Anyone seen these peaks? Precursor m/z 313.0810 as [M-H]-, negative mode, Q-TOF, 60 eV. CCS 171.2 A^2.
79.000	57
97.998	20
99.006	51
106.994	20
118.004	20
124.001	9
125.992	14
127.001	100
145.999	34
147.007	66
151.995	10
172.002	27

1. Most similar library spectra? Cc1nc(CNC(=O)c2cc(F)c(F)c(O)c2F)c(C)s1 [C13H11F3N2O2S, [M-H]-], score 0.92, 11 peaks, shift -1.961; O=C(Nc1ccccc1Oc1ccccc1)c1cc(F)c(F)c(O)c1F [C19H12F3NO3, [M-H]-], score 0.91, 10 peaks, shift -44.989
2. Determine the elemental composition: C14H13F3N2O3
3. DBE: 8
4. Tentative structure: Cc1noc(C)c1C(C)NC(=O)c1cc(F)c(F)c(O)c1F
